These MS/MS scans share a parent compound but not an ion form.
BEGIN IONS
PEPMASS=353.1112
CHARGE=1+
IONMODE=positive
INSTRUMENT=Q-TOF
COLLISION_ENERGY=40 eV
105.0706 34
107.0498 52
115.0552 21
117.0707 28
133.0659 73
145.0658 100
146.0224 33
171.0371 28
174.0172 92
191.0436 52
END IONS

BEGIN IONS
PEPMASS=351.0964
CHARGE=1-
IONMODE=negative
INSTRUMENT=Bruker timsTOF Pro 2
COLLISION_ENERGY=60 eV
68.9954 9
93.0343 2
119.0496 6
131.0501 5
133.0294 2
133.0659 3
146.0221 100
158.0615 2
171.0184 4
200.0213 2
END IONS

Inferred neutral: 352.1039 from 353.1112 as [M+H]+, 352.1037 from 351.0964 as [M-H]-
1. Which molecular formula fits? C17H15F3N2O3
2. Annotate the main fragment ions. from the [M+H]+ precursor, 191.0436 C7H6F3N2O+; 174.0172 C7H3F3NO+; 146.0224 C6H3F3N+
3. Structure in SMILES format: O=C(NC1(CO)COc2ccccc2C1)c1ccc(C(F)(F)F)nc1
